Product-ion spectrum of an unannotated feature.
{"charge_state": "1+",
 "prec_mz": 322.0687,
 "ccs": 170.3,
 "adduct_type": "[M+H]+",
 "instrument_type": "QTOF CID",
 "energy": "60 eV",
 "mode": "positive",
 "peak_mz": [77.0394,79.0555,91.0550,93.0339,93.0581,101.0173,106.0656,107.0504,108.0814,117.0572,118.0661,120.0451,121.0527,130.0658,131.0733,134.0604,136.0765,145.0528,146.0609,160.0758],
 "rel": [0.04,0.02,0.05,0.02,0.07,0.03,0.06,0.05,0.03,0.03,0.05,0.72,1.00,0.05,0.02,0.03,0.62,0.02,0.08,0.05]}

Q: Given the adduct [M+H]+, what is the neutral mass? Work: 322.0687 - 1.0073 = 321.0614 Da.
Taking C14H15N3O2S2 from the 75 candidates at 10 ppm (+2.7 ppm error, RDBE 9).
Product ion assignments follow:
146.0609 C9H8NO+, loss of C5H8N2OS2
136.0765 C8H10NO+, loss of C6H6N2OS2
121.0527 C7H7NO+, loss of C7H9N2OS2
120.0451 C7H6NO+, loss of C7H10N2OS2
118.0661 C8H8N+, loss of C6H8N2O2S2
106.0656 C7H8N+, loss of C7H8N2O2S2
93.0581 C6H7N+, loss of C8H9N2O2S2
Give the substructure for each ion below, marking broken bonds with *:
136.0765 *CN(*)c1ccccc1OC
121.0527 *N(*)c1ccccc1OC
120.0451 *N(*)c1ccccc1OC
Result: 1-(2-methoxyphenyl)-3-[(5-methyl-1,3,4-thiadiazol-2-yl)sulfanyl]pyrrolidin-2-one | C14H15N3O2S2 | Cc1nnc(SC2CCN(c3ccccc3OC)C2=O)s1
